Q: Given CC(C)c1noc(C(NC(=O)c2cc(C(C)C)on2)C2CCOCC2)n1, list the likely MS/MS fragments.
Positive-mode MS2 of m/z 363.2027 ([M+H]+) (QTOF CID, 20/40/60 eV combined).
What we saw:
mass_to_charge <- c(363.204, 251.140, 233.129, 221.129, 209.129, 155.082, 138.056, 97.065)
ab <- c(100, 72, 9, 26, 11, 16, 50, 46)
label <- c("C18H27N4O4+", "C13H19N2O3+", "C13H17N2O2+", "C12H17N2O2+", "C11H17N2O2+", "C7H11N2O2+", "C7H8NO2+", "C6H9O+")
